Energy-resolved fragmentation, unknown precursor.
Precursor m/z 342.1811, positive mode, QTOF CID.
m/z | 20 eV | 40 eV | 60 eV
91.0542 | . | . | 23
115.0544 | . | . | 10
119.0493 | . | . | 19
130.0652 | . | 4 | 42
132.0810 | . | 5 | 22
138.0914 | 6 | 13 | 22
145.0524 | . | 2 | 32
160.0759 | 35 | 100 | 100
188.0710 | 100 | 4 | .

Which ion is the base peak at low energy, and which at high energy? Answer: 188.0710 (C11H10NO2+) and 160.0759 (C10H10NO+), respectively.
Precursor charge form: [M+H]+
Which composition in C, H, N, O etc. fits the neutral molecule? C19H23N3O3
Give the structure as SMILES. O=C1CC2(NC(=O)CN3CCc4ccccc4C3=O)CCCCC2N1
